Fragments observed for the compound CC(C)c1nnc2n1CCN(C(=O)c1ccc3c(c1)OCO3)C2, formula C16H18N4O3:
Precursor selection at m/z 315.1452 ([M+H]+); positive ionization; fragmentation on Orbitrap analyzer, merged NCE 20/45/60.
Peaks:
{"peaks": [[65.0383,4,"C5H5+"],[121.0281,13,"C7H5O2+"],[147.0668,5,"C7H7N4+"],[149.0231,100,"C8H5O3+"],[201.1135,6],[315.1451,98,"C16H19N4O3+"]]}
